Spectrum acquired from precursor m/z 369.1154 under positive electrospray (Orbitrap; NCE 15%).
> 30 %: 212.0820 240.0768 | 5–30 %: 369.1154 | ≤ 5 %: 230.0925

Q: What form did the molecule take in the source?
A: [M+H]+
Q: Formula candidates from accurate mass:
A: C11H18F2N6O4S (+0.8 ppm), C19H14F2N4O2 (-1.0 ppm), C16H23F3O2S2 (-2.8 ppm), C12H20N2O11 (+3.8 ppm), C16H15F3N4O3 (-4.1 ppm); 67 CHNOPSFCl formulas within 5 ppm
Q: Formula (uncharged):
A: C19H14F2N4O2
Q: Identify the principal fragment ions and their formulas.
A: 240.0768 C13H10N3O2+, 212.0820 C12H10N3O+
Q: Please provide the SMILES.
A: Cc1nnc(-c2cc3ccccc3n2CC(=O)Nc2ccc(F)cc2F)o1
